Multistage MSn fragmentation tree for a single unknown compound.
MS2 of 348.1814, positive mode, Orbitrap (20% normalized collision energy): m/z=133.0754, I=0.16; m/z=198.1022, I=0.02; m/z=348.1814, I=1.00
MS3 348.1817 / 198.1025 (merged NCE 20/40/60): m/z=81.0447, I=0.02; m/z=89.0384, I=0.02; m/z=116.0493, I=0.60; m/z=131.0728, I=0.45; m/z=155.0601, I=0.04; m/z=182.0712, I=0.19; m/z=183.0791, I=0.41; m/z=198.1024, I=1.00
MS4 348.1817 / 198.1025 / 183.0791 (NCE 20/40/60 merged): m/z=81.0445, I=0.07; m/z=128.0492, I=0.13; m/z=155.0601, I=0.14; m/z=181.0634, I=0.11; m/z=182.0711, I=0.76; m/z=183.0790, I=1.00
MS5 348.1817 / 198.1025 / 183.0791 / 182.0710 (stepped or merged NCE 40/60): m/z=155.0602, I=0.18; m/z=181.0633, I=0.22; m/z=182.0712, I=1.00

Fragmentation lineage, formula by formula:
C20H22N5O+, minus C8H10N2O gives C12H12N3+, minus CH3 gives C11H9N3+, minus H gives C11H8N3+
1. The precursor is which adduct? [M+H]+
2. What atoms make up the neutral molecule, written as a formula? C20H21N5O
3. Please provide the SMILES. CN(C(=O)c1ccc(Cn2ccnc2)cc1)C1CN(c2ccccn2)C1
